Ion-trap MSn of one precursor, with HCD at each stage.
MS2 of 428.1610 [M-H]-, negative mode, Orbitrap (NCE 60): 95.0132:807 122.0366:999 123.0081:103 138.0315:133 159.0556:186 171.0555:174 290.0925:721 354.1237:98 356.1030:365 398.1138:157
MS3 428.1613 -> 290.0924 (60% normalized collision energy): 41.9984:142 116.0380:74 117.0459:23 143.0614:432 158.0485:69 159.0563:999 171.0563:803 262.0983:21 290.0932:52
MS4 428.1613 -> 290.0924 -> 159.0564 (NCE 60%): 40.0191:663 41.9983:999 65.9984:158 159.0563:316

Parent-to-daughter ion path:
C25H22N3O4- -(C8H10O2)-> C17H12N3O2- -(C8H5NO)-> C9H7N2O-
Question: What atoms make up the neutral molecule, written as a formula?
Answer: C25H23N3O4
Question: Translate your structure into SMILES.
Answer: COc1cc(OC)cc(C(=O)Nc2ccc(-n3c(C)nc4ccccc4c3=O)cc2C)c1
